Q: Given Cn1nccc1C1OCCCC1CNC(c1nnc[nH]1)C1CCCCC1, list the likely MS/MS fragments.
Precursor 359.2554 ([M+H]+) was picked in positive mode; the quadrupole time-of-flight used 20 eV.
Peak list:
124.112 47 C8H14N+
126.128 45 C8H16N+
164.119 42 C9H14N3+
165.103 340 C9H13N2O+
167.118 155 C9H15N2O+
181.134 75 C10H17N2O+
193.145 304 C10H17N4+
196.144 30 C10H18N3O+
290.223 999 C17H28N3O+
359.256 829 C19H31N6O+
